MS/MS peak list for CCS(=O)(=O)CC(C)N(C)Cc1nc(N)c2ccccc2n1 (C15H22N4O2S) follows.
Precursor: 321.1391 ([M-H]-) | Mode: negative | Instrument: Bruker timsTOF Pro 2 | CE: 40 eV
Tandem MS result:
strong (>30%): 187.099 [C10H11N4-]
medium (5-30%): 117.045 144.058 [C8H6N3-] 157.064 213.114 [C12H13N4-]
weak (<5%): 63.963 [O2S-] 78.987 [CH3O2S-] 102.036 156.058 [C9H6N3-] 156.060 172.076
